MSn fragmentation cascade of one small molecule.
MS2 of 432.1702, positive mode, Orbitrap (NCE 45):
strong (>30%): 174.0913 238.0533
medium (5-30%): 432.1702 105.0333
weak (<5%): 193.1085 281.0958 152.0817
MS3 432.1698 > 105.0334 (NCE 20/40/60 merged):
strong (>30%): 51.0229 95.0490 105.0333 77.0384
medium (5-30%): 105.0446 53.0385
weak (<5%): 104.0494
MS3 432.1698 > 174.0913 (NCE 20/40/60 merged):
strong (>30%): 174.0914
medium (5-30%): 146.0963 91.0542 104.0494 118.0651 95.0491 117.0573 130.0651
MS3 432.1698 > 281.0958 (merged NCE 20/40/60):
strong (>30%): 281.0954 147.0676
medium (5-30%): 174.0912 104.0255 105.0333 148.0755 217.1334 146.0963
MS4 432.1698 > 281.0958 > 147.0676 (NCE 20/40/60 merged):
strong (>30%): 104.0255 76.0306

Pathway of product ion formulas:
C20H26N5O4S+ -(C13H21N5O3S)-> C7H5O+
C20H26N5O4S+ -(C9H14N4O3S)-> C11H12NO+
C20H26N5O4S+ -(C7H9N3O)-> C13H17N2O3S+ -(C4H8NO2S)-> C9H9NO+
Question: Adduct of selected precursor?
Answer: [M+H]+
Question: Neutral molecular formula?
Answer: C20H25N5O4S
Question: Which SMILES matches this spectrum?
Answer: c1cc(OC)nnc1N1CCN(C(=O)c2ccc(S(=O)(=O)N3CCCC3)cc2)CC1
